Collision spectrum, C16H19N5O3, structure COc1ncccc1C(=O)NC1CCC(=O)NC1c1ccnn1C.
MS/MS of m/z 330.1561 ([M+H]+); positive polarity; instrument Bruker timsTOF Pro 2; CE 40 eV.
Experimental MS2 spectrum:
178.099 [0.07]
136.040 [1.00]
108.045 [0.03]
106.029 [0.04]
95.061 [0.03]
80.050 [0.07]
78.034 [0.13]
